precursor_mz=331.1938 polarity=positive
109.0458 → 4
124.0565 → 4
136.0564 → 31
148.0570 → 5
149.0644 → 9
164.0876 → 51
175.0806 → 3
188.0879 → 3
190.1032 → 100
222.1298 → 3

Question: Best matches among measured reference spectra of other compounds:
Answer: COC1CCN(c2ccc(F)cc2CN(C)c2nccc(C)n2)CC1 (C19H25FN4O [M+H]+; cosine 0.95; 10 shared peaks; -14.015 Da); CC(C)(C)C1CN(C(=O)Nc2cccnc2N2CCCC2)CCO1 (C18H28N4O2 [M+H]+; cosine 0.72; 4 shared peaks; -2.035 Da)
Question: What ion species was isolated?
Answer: [M+H]+
Question: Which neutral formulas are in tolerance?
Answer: C18H23FN4O (+2.8 ppm), C19H32Cl2 (-4.8 ppm), C14H29ClF2N2O2 (-6.2 ppm), C13H26N6O2S (+8.3 ppm), C17H31ClN2S (-9.5 ppm); 28 CHNOPSFCl formulas within 10 ppm
Question: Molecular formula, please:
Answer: C18H23FN4O
Question: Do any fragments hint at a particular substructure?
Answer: 109.0458 = fluorobenzyl
Question: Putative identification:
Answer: N-{[5-fluoro-2-(4-methoxypiperidin-1-yl)phenyl]methyl}-N-methylpyrimidin-2-amine
Question: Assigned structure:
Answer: C1CN(c2ccc(F)cc2CN(C)c2ncccn2)CCC1OC
Question: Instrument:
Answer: Bruker timsTOF Pro 2
Question: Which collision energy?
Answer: 40 eV
Question: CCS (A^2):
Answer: 172.1
